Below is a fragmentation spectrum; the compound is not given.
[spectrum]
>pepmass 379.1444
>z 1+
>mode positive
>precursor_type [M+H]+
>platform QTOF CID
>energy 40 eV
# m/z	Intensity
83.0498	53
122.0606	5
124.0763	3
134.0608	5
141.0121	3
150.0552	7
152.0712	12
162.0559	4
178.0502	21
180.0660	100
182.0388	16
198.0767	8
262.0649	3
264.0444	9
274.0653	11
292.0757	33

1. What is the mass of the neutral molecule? 378.1362
2. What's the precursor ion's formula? C17H23N4O4S+
3. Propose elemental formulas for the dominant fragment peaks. 292.0757 C13H14N3O3S+, 180.0660 C9H10NO3+, 83.0498 C5H7O+
4. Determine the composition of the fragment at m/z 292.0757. C13H14N3O3S+
5. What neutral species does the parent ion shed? C4H9NO (morpholine) to 292.0757
6. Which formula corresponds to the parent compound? C17H22N4O4S
7. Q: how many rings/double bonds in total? 9
8. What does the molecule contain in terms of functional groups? amide, tertiary amine, morpholine, thiazole
9. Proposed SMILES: O=C(Nc1nc(CN2CCOCC2)cs1)c1coc(C2CCOCC2)n1
